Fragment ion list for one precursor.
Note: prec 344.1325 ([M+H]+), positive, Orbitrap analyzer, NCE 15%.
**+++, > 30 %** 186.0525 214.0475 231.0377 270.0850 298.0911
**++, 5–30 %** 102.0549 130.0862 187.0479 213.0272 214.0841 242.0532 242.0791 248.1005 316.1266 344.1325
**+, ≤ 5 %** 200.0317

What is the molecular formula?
C14H16F3N5O2
In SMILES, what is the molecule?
n1nn(-c2ccc(C(F)(F)F)cc2)nc1C(=O)NCCCOCC
